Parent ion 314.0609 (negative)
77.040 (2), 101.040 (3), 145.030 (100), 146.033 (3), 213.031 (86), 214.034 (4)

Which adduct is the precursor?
[M-H]-
Give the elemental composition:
C15H13N3O3S
Suggested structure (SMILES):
c1(C(=O)Nc2nnc(C(C)C)s2)cc(=O)c2ccccc2o1
Give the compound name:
4-oxo-N-[5-(propan-2-yl)-1,3,4-thiadiazol-2-yl]-4H-chromene-2-carboxamide
Instrument:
Bruker timsTOF Pro 2
Collision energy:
40 eV
Collision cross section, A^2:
248.7
